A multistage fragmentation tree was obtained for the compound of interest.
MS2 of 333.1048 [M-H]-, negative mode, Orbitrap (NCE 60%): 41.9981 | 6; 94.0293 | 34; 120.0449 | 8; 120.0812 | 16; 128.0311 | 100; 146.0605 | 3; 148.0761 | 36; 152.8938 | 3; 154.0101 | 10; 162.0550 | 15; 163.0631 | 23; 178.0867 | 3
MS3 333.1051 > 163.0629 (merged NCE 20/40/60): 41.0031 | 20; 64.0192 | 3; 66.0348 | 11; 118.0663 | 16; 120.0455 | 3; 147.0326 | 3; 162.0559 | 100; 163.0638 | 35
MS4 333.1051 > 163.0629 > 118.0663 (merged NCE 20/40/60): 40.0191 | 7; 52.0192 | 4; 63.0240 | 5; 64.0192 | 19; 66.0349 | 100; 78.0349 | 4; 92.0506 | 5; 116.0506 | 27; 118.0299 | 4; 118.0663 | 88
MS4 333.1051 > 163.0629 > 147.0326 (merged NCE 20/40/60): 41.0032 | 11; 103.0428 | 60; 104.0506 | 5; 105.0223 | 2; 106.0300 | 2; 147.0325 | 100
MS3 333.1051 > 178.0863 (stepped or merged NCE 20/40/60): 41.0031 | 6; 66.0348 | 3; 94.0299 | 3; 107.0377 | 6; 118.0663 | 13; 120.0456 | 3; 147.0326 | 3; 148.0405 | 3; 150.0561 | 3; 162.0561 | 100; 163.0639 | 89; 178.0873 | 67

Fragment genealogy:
C17H15F2N2O3- -(C8H6F2NO)-> C9H9NO2- -(CHO2)-> C8H8N-
C17H15F2N2O3- -(C8H6F2NO)-> C9H9NO2- -(CH4)-> C8H5NO2-
C17H15F2N2O3- -(C7H3F2NO)-> C10H12NO2-
Q: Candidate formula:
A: C17H16F2N2O3
Q: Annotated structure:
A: COc1cc(=O)n2c(c1C(=O)Nc1cc(F)cc(F)c1)CCCC2
